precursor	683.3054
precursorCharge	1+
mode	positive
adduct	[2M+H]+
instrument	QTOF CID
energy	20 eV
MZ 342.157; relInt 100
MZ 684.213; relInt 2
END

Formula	C17H19N5O3
